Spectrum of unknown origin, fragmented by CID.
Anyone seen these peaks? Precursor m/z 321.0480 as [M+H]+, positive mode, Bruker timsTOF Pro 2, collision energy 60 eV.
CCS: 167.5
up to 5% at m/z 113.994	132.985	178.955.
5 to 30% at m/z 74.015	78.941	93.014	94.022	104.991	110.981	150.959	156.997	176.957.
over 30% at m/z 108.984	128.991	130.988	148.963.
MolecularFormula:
C12H14ClFN2O3S
Suggested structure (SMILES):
CC1(C)CNC(=O)C1NS(=O)(=O)c1ccc(F)c(Cl)c1
